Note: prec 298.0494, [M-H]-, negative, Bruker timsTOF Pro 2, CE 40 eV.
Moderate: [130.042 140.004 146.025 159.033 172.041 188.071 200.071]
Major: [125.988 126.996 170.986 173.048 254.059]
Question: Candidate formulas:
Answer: C13H14ClNO5 (+2.1 ppm), C11H13N3O5S (-3.1 ppm), C9H12F3N3O3S (+5.1 ppm), C14H15ClFNOS (+6.6 ppm), C8H14FN3O6S (-6.9 ppm); 53 CHNOPSFCl formulas within 10 ppm
Question: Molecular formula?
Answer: C13H14ClNO5
Question: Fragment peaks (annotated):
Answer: 254.059 C12H13ClNO3-; 173.048 C10H7NO2-; 159.033 C9H5NO2-; 126.996 C6H4ClO-; 125.988 C6H3ClO-
Question: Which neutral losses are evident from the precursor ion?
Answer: CO2 (carbon dioxide) to 254.059
Question: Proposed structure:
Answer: O=C(O)CC1CN(C(=O)c2cc(O)ccc2Cl)CCO1
